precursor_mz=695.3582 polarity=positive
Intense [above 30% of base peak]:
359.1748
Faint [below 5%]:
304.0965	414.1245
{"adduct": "[2M+Na]+", "neutral_mass": "336.1838", "formula": "C21H24N2O2", "rdbe": "11", "instrument": "Bruker timsTOF Pro 2", "collision_energy": "20 eV", "ccs": "250.3"}
